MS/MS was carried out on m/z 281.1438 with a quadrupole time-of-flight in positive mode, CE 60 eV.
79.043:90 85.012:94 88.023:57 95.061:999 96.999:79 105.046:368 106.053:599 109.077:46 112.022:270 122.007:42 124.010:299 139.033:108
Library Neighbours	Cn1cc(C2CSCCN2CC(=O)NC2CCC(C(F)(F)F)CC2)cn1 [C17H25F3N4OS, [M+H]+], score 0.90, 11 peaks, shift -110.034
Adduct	[M+H]+
Formula	C13H20N4OS
Precursor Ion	C13H21N4OS+
Fragments	124.010 C5H4N2S+, 112.022 C5H6NS+, 106.053 C6H6N2+, 105.046 C6H5N2+, 95.061 C5H7N2+
Rdbe	6
Groups	amide; tertiary amine; thioether; pyrazole
Smiles	Cn1cc(C2CSCCN2CC(=O)NC2CC2)cn1
